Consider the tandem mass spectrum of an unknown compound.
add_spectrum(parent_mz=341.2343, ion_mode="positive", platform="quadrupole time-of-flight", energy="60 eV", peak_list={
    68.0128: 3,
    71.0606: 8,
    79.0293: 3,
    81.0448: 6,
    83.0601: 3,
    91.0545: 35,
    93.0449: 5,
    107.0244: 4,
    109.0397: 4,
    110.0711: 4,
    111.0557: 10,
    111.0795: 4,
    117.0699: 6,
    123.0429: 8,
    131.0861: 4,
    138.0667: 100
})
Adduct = [M+H]+
Neutral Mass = 340.2263
Precursor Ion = C20H29N4O+
Fragments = 138.0667 C6H8N3O+; 123.0429 C5H5N3O+; 91.0545 C7H7+
Diagnostic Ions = 91.0545 = benzyl/tropylium
Formula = C20H28N4O
Rdbe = 9
Groups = amide; aniline nitrogen; benzene ring; piperidine; pyrazole
Smiles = Cc1nn(C)c(N)c1C(=O)N1CCCCC1CCCc1ccccc1
